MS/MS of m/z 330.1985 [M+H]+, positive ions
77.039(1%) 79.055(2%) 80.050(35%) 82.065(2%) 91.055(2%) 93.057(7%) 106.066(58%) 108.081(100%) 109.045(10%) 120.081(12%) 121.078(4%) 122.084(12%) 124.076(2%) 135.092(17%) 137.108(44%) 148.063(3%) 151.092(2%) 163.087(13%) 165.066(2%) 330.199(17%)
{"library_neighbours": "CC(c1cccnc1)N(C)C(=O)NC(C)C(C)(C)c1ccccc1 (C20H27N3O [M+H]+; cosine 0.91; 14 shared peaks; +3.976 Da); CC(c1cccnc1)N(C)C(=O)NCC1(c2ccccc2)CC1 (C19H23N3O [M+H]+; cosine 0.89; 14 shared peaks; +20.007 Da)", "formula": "C19H24FN3O", "fragments": "137.108 C8H13N2+, 108.081 C7H10N+, 106.066 C7H8N+", "groups": "urea; benzene ring; pyridine; aryl fluoride", "name": "3-[2-(4-fluorophenyl)-2-methylpropyl]-1-methyl-1-[1-(pyridin-3-yl)ethyl]urea", "smiles": "C(=O)(NCC(C)(C)c1ccc(F)cc1)N(C)C(C)c1cccnc1", "instrument": "Bruker timsTOF Pro 2", "collision_energy": "40 eV", "ccs": "172.2"}
